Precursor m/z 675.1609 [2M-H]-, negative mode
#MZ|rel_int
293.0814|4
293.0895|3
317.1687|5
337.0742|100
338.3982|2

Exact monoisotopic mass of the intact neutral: 338.0837. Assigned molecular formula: C17H14N4O2S. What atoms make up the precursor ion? C34H27N8O4S2-. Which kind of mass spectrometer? Bruker timsTOF Pro 2. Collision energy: 20 eV. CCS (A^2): 254.8.
